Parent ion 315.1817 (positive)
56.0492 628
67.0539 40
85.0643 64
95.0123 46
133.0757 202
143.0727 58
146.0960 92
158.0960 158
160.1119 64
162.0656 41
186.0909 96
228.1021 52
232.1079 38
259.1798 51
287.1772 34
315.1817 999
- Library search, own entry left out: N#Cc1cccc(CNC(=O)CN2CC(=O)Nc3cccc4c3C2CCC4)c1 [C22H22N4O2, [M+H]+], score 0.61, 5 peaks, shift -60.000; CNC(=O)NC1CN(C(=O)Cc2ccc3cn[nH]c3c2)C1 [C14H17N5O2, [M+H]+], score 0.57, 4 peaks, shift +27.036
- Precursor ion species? [M+H]+
- Based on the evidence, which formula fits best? C17H22N4O2
- Identify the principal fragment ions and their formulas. 158.0960 C11H12N+, 133.0757 C8H9N2+, 56.0492 C3H6N+
- Translate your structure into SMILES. Cc1nc2ccccc2n1C1CN(C(=O)NCC2CCCO2)C1
- Instrument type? Orbitrap ID-X
- Energy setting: stepped or merged NCE 20/30/60
